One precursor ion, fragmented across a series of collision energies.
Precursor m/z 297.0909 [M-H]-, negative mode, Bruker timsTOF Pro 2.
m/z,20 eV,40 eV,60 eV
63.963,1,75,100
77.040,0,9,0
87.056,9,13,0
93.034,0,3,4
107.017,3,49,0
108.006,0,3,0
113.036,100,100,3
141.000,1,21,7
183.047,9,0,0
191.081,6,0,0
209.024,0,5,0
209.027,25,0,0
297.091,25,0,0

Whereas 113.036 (C4H5N2O2-) is the most intense fragment under gentle conditions, 63.963 (O2S-) prevails under harsh ones.
FORMULA: C13H18N2O4S
SMILES: CCCS(=O)(=O)c1ccccc1C(=O)NC(C)C(N)=O
